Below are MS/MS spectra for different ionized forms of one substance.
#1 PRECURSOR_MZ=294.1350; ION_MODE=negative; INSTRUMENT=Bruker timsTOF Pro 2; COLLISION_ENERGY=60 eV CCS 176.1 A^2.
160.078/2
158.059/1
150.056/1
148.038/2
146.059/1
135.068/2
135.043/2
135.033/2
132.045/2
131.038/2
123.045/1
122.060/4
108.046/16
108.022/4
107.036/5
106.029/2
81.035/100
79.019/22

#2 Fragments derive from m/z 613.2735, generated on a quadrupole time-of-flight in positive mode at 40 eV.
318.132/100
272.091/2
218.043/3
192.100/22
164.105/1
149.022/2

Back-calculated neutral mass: 295.1423 from 294.1350 as [M-H]-; 295.1421 from 613.2735 as [2M+Na]+.
Which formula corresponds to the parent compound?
C15H21NO5
Give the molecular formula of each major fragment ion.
from the [M-H]- precursor, 122.060 C7H8NO-; 108.046 C6H6NO-; 108.022 C6H4O2-; 81.035 C5H5O-; 79.019 C5H3O-
SMILES:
CCOC1CC(NC(=O)c2coc(C)c2)(C(=O)O)C1(C)C
Which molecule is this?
3-ethoxy-2,2-dimethyl-1-(5-methylfuran-3-amido)cyclobutane-1-carboxylic acid
